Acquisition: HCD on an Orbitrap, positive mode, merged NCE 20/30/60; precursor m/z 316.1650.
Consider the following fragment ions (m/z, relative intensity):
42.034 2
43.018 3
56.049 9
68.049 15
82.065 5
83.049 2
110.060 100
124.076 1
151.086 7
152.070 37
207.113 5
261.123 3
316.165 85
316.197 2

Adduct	[M+H]+
Formula	C17H21N3O3
Groups	amide, pyridine
Smiles	Cc1cc(OC2CN(C(=O)CCc3c(C)noc3C)C2)ccn1
